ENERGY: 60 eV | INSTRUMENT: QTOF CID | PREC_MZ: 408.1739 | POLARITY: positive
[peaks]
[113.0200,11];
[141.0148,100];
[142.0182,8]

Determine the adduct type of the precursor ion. [M+H]+. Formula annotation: C20H23F2N3O4. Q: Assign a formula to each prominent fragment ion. 141.0148 C7H3F2O+, 113.0200 C6H3F2+. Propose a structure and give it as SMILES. CC(C)N1C(=O)CC(NC(=O)C2CCN(C(=O)c3ccc(F)cc3F)CC2)C1=O.
